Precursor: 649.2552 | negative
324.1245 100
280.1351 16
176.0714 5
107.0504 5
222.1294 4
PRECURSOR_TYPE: [2M-H]-
What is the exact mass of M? 325.1314
Which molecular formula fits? C19H19NO4
Main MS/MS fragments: 324.1245 C19H18NO4-; 280.1351 C18H18NO2-; 222.1294 C16H16N-; 176.0714 C10H10NO2-; 107.0504 C7H7O-
Resolved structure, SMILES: C1C(CC(=O)O)c2ccccc2N1C(=O)COc1cccc(C)c1
Instrument: Bruker timsTOF Pro 2
Which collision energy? 40 eV
CCS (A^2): 246.6
